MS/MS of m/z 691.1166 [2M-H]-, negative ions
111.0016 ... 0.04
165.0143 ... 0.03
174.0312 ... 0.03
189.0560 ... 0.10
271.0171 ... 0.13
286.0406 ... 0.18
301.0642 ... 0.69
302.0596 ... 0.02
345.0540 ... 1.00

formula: C16H14N2O5S
fragments: 189.0560 C11H9O3-, 111.0016 C4H3N2S-
smiles: COc1cccc2c1OCC(C(=O)NCc1nc(C(=O)O)cs1)=C2
instrument: Bruker timsTOF Pro 2
collision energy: stepped 20/40/60 eV
ccs: 265.1
